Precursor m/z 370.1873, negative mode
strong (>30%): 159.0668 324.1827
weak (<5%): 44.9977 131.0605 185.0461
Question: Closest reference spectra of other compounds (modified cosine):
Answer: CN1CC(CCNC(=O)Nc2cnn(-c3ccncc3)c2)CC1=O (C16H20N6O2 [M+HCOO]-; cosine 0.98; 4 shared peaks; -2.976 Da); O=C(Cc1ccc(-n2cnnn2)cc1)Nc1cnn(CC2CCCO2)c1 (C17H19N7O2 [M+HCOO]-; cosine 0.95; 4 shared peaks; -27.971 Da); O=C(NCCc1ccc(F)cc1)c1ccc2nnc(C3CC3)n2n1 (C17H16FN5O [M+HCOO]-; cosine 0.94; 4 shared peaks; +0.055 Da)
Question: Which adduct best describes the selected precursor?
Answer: [M+HCOO]-
Question: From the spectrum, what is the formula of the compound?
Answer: C18H23N5O
Question: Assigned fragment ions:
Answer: 324.1827 C18H22N5O-; 185.0461 C9H5N4O-; 159.0668 C8H7N4-
Question: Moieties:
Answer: amide; secondary amine; pyridine; pyrrolidine; pyrazole
Question: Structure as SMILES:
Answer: O=C(CC1CNC2CCCCC12)Nc1cncc(-c2ccn[nH]2)c1
Question: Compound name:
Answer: 2-(octahydro-1H-indol-3-yl)-N-[5-(1H-pyrazol-3-yl)pyridin-3-yl]acetamide
Question: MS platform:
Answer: Orbitrap ID-X
Question: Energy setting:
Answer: NCE 15/20/60 merged
